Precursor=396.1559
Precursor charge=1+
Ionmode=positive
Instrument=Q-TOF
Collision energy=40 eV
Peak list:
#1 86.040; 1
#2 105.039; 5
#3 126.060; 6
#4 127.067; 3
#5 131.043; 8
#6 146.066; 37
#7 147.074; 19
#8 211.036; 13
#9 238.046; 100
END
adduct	[M+H]+
formula	C19H23F2N3O2S
name	1-{[4-(difluoromethyl)-1,3-dimethyl-1H-pyrazol-5-yl]sulfonyl}-4-(4-ethylphenyl)-1,2,3,6-tetrahydropyridine
smiles	CCc1ccc(C2=CCN(S(=O)(=O)c3c(C(F)F)c(C)nn3C)CC2)cc1
